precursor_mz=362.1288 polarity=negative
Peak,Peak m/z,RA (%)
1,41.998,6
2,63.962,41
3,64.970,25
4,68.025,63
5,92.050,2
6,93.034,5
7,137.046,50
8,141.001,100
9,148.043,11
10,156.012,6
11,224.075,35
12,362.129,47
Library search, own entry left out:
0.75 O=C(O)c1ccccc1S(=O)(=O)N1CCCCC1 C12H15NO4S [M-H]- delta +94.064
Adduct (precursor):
[M-H]-
Molecule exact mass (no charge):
363.1365
From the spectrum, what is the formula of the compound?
C16H21N5O3S
Compute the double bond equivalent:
9
functional_groups:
amide; sulfonamide; benzene ring; piperidine
Can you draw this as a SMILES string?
O=C(NCCn1cncn1)c1ccccc1S(=O)(=O)N1CCCCC1
MS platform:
Orbitrap ID-X
CE:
stepped or merged NCE 20/30/60
